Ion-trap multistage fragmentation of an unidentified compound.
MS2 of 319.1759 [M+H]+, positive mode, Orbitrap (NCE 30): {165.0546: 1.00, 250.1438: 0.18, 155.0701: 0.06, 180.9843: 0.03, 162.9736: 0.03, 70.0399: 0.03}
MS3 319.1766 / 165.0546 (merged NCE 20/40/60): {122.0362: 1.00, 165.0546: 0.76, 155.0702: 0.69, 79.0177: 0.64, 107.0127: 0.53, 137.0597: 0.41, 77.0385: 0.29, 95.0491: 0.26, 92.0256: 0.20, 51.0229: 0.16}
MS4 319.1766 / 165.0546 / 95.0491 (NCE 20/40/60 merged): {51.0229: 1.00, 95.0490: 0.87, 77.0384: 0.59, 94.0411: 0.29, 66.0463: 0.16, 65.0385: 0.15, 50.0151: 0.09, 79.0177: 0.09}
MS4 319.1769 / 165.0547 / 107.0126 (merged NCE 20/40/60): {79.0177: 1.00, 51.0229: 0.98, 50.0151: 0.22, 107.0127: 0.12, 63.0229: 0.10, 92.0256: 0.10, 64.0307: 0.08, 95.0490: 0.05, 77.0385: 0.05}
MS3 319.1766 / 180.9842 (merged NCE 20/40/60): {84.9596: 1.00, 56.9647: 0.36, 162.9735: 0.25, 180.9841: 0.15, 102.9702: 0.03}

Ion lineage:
C16H23N4O3+, minus C7H14N4 gives C9H9O3+, minus C3H2O2 gives C6H7O+
C16H23N4O3+, minus C7H14N4 gives C9H9O3+, minus C3H6O gives C6H3O2+
Q: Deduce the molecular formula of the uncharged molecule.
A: C16H22N4O3
Q: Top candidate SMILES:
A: COc1cc(OC)cc(C(=O)NC(Cn2nccn2)C(C)C)c1
